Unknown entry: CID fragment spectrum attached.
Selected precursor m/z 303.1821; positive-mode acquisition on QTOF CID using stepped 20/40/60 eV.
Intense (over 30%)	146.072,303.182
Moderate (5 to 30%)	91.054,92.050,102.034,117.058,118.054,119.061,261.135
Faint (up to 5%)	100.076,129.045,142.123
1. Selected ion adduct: [M+H]+
2. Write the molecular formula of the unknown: C16H22N4O2
3. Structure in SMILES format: CC(C)OC1CCN(C(=O)Cn2nc(C)c3cccnc32)C1
4. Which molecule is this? 2-{3-methyl-1H-pyrazolo[3,4-b]pyridin-1-yl}-1-[(3R)-3-(propan-2-yloxy)pyrrolidin-1-yl]ethan-1-one
